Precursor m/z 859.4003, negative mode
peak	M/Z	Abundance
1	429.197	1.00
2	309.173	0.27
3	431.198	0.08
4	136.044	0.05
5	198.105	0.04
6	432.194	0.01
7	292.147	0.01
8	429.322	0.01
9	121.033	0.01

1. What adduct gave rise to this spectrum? [2M-H]-
2. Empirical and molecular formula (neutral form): C22H30N4O3S
3. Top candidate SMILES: c1cccc(-n2nc3c(c2NC(=O)C2CCN(S(=O)(=O)CCCC)CC2)CCC3)c1
4. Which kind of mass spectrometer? Bruker timsTOF Pro 2
5. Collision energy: 60 eV
6. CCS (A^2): 287.5
